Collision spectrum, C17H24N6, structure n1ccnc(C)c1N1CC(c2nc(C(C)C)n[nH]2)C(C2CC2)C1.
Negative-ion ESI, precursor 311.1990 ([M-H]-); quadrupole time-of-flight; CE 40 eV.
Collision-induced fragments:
190.1347 100 C11H16N3-
174.1034 51 C10H12N3-
123.0796 35 C6H9N3-
311.1990 26 C17H23N6-
188.1200 15 C11H14N3-
295.1672 12 C16H19N6-
175.1112 12 C10H13N3-
149.0953 8 C8H11N3-
118.0410 5 C6H4N3-
108.0576 5 C5H6N3-
136.0863 3 C7H10N3-
217.1479 3
109.0648 3 C5H7N3-
